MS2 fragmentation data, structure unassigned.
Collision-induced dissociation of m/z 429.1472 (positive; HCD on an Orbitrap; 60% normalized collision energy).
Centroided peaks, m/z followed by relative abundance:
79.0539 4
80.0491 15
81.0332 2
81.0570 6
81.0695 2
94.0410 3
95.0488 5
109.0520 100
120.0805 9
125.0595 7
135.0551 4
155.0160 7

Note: [M+H]+ assumed; M = 429.1472 - 1.0073 = 428.1399 Da.
Even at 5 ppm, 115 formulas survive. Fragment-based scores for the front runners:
C23H17FN6O2 +0.5 ppm, 100%
C15H18F6N6O2 +0.9 ppm, 100%
C22H24N2O5S -1.6 ppm, 100%
Coverage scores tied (C22H24N2O5S, C23H17FN6O2); formula set to C22H24N2O5S (-1.6 ppm, RDBE 12).
Product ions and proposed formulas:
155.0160 C7H7O2S+, loss of C15H18N2O3
125.0595 C7H9O2+, loss of C15H16N2O3S
120.0805 C8H10N+, loss of C14H15NO5S
109.0520 C6H7NO+, loss of C16H18NO4S
95.0488 C6H7O+, loss of C16H18N2O4S
81.0570 C5H7N+, loss of C17H18NO5S
80.0491 C5H6N+, loss of C17H19NO5S
Cleavage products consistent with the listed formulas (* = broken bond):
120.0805 *N1CCc2ccccc21
109.0520 *NCC(*)c1ccco1
95.0488 *CC(*)c1ccco1
This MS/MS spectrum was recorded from COc1ccc(OC)c(S(=O)(=O)NCC(c2ccco2)N2CCc3ccccc32)c1, which has the formula C22H24N2O5S.
